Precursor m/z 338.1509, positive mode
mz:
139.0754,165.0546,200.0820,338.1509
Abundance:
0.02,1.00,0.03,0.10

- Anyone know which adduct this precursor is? [M+H]+
- Which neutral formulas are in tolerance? C12H19N9OS (+0.9 ppm), C19H19N3O3 (+2.9 ppm), C17H21F2N3S (+3.6 ppm), C9H17F6N7 (-4.0 ppm), C11H24ClN7OS (-4.5 ppm); 27 CHNOPSFCl formulas within 5 ppm
- Neutral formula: C19H19N3O3
- Tentative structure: O(C)c1cccc(OC)c1C(=O)Nc1cnn(-c2ccccc2)c1C
- Instrument: Orbitrap ID-X
- Energy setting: NCE 30
